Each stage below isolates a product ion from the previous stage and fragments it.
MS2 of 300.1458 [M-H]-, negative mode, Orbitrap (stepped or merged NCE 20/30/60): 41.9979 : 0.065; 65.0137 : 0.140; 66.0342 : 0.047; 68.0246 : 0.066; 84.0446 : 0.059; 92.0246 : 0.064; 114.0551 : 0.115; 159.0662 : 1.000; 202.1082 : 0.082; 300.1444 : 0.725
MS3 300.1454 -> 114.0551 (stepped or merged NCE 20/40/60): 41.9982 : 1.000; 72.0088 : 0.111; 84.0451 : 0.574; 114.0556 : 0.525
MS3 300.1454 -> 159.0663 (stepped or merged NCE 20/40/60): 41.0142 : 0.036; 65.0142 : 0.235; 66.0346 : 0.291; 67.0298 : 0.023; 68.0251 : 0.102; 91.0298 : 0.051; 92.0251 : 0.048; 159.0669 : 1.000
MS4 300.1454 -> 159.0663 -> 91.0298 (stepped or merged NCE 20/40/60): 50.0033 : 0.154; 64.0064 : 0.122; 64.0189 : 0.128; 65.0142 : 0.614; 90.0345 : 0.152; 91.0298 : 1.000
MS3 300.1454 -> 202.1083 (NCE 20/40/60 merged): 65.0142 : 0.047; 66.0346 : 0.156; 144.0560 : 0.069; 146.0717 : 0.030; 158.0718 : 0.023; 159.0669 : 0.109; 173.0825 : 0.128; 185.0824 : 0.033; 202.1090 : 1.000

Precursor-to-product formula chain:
C15H18N5O2- -(C10H10N4)-> C5H8NO2-
C15H18N5O2- -(C5H6O2)-> C10H12N5-
formula	C15H19N5O2
smiles	O=C(NCCNc1cc(-n2cccc2)ncn1)C1CCCO1
